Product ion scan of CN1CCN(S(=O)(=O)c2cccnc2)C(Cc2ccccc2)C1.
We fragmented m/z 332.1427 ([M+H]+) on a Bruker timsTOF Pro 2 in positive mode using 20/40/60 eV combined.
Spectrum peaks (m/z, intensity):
strong (>30%): 332.1438 99.0922
medium (5-30%): 91.0548 78.0344 185.0387
weak (<5%): 228.0808 70.0659 187.1234 189.1388 117.0703 98.0845 141.9962
CCS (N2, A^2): 174.4
